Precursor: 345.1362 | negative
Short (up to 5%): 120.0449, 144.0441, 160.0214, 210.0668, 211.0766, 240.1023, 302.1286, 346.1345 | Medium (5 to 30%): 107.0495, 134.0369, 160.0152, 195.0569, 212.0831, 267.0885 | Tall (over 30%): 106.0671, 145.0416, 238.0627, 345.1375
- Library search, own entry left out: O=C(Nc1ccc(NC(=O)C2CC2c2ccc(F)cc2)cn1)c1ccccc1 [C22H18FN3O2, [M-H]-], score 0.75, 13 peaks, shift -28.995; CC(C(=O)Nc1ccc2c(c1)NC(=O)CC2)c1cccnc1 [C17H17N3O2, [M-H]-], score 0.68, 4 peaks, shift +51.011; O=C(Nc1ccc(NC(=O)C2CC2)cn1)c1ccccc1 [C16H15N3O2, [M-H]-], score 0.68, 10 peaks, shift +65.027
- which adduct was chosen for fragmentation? [M-H]-
- Possible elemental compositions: C13H23F4N2O2P (+0.4 ppm), C20H18N4O2 (+1.4 ppm), C9H21ClF2N8O2 (-2.7 ppm), C13H23FN6S2 (+7.3 ppm); 72 CHNOPSFCl formulas within 10 ppm
- What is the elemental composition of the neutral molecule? C20H18N4O2
- What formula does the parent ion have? C20H17N4O2-
- Can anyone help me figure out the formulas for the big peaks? 267.0885 C14H11N4O2-, 238.0627 C13H8N3O2-, 106.0671 C7H8N-
- Which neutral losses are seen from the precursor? C6H6 (benzene) to 267.0885
- Functional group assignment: amide; benzene ring; pyridine
- Identified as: N-(6-benzamidopyridin-3-yl)-2,6-dimethylpyridine-3-carboxamide
- Proposed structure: C(=O)(Nc1ccc(NC(=O)c2ccccc2)nc1)c1ccc(C)nc1C
- Instrument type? Bruker timsTOF Pro 2
- Collision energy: 40 eV
- CCS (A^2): 194.6
